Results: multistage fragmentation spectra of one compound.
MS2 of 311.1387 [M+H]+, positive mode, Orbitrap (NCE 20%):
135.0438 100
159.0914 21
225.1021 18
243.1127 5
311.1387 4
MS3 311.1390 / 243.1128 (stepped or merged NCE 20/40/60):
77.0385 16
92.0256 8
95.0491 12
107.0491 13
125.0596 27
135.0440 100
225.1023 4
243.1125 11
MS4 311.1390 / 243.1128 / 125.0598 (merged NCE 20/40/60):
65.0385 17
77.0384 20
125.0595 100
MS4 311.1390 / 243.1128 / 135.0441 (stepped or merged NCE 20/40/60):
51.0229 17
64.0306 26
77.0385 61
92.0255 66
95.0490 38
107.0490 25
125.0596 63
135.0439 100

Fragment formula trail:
C18H19N2O3+, minus C4H4O gives C14H15N2O2+, minus C6H8N2 gives C8H7O2+
Formula	C18H18N2O3
Smiles	c1cccc2c1NC(=O)CC(C)N2C(=O)c1cccc(OC)c1
